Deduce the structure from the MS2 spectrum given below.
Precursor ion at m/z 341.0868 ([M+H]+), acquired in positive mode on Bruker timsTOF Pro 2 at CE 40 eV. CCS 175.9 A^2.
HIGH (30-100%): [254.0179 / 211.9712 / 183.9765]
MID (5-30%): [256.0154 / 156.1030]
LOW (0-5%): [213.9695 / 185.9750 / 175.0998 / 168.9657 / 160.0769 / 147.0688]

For [M+H]+ the neutral molecule weighs 341.0868 - 1.0073 = 340.0795.
Elemental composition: C15H21BrN2O2, +2.6 ppm, RDBE 6.
Proposed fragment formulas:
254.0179 C11H13BrNO+, loss of morpholine (C4H9NO)
211.9712 C8H7BrNO+, loss of C7H15NO
183.9765 C7H7BrN+, loss of C8H15NO2
156.1030 C8H14NO2+, loss of C7H8BrN
Here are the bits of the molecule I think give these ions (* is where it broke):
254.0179 *CCCC(=O)Nc1ccc(Br)cc1C
211.9712 *C(=O)Nc1ccc(Br)cc1C
183.9765 *Nc1ccc(Br)cc1C
156.1030 *C(=O)CCCN1CCOCC1
Note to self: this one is Cc1cc(Br)ccc1NC(=O)CCCN1CCOCC1, C15H21BrN2O2.
